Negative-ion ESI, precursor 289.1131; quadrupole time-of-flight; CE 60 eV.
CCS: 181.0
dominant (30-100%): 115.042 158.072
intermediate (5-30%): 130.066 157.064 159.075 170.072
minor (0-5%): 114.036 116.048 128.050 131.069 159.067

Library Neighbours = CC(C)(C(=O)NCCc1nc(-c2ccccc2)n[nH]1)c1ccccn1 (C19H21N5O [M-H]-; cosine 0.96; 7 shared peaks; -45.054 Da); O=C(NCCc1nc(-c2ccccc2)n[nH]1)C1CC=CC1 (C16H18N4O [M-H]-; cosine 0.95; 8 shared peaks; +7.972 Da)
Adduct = [M-H]-
Formula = C14H18N4OS
Fragments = 170.072 C10H8N3-; 158.072 C9H8N3-
Smiles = CSC(C)C(=O)NCCc1nc(-c2ccccc2)n[nH]1
